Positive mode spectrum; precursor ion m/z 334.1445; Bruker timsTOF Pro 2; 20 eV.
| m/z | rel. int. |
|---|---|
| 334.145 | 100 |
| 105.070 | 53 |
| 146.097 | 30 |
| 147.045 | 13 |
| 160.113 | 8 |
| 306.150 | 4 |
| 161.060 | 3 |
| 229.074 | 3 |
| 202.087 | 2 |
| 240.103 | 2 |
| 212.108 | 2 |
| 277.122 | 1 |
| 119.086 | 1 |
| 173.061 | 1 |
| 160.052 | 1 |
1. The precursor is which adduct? [M+H]+
2. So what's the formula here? C21H19NO3
3. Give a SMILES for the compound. Cc1ccc(CN(C(=O)c2cc(=O)c3ccccc3o2)C2CC2)cc1
